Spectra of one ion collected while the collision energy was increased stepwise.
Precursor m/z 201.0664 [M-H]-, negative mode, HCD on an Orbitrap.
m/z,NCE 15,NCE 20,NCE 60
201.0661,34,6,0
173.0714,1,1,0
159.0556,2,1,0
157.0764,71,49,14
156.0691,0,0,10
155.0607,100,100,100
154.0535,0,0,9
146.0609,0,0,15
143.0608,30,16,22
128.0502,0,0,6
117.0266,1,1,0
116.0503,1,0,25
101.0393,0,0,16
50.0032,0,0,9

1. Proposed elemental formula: C11H10N2O2
2. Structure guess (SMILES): c1ccc(-c2cncn2CC(=O)O)cc1
